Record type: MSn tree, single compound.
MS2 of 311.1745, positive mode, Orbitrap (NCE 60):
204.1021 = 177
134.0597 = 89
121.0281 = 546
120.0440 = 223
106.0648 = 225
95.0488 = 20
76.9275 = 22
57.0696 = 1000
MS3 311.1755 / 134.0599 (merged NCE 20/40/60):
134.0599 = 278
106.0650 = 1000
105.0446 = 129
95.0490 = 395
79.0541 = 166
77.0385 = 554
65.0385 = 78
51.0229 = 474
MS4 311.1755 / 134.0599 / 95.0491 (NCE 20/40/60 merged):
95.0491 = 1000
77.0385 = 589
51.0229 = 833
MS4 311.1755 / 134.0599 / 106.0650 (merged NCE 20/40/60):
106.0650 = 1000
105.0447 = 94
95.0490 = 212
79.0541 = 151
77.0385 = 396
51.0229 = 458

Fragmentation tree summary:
C19H23N2O2+, minus C11H15NO gives C8H8NO+, minus C2HN gives C6H7O+
C19H23N2O2+, minus C11H15NO gives C8H8NO+, minus CO gives C7H8N+
adduct	[M+H]+
formula	C19H22N2O2
smiles	CN(C(=O)c1ccc(NC(=O)C(C)(C)C)cc1)c1ccccc1
